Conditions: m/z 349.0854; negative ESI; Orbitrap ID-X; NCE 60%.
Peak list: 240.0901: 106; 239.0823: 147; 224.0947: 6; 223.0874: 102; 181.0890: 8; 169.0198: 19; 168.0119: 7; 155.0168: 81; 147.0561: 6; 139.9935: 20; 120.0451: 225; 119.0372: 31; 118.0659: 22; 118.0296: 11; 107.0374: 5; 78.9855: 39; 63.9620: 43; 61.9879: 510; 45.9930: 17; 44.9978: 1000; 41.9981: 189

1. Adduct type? [M+HCOO]-
2. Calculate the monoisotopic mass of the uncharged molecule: 304.0882
3. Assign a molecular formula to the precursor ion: C16H17N2O5S-
4. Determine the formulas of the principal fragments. 223.0874 C14H11N2O-, 120.0451 C7H6NO-, 41.9981 CNO-
5. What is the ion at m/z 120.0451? C7H6NO-
6. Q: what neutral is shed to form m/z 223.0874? C2H6O4S
7. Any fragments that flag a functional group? 41.9981 = cyanate
8. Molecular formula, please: C15H16N2O3S
9. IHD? 9
10. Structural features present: amide, sulfone, aniline nitrogen, benzene ring
11. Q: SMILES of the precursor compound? CS(=O)(=O)c1ccc(NCc2ccc(C(N)=O)cc2)cc1
